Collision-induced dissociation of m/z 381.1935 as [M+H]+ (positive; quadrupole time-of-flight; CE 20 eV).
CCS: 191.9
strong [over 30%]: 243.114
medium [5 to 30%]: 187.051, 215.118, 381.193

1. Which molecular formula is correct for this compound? C21H24N4O3
2. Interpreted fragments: 243.114 C14H15N2O2+, 215.118 C13H15N2O+, 187.051 C10H7N2O2+
3. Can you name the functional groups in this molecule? amide, methoxy, benzene ring, pyridine, pyrazole
4. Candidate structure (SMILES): COc1ncccc1N(C)C(=O)c1nn(-c2ccccc2)cc1OCC(C)C
